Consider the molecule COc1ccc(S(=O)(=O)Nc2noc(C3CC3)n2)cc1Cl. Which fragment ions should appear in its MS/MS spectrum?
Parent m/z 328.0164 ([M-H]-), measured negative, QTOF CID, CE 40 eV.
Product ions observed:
<mz_values>111.000 141.011 141.983 165.993 189.949 204.973 229.956 244.979</mz_values>
<intensity_values>100 17 4 5 4 68 25 7</intensity_values>
CCS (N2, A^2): 173.6
